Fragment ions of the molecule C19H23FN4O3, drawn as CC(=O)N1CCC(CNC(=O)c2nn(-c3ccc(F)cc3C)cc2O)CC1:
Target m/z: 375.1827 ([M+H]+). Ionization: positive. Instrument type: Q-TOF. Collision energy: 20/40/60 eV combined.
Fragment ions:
98.0964 35
109.0448 14
135.0482 5
136.0562 27
140.1074 5
219.0570 100
333.1717 7
375.1830 80
Collision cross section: 186.5
